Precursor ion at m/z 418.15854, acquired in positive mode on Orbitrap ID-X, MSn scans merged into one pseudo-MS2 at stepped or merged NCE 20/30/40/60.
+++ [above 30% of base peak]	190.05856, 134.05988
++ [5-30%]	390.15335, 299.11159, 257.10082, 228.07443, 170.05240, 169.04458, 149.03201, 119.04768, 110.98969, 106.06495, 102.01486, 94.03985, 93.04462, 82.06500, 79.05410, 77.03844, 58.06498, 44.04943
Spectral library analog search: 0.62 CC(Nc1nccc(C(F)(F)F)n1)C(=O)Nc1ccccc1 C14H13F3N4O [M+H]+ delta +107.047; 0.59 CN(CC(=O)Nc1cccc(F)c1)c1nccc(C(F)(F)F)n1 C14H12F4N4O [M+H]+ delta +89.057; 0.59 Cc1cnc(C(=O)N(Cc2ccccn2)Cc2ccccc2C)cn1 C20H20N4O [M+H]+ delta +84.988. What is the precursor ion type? [M+H]+. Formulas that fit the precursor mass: C19H18F3N7O (-2.9 ppm), C14H29FN3O6PS (+3.3 ppm), C19H23F4N3OS (+3.5 ppm); 79 CHNOPSFCl formulas within 5 ppm. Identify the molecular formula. C19H18F3N7O. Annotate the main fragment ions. 299.11159 C13H14F3N4O+, 257.10082 C11H12F3N4+, 190.05856 C7H7F3N3+, 134.05988 C8H8NO+, 44.04943 C2H6N+. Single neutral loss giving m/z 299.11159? C6H5N3. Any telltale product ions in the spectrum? 77.03844 = phenyl. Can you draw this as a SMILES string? N1(C(=O)Cn2nnc3ccccc32)CC2CN(c3nccc(C(F)(F)F)n3)CC2C1.
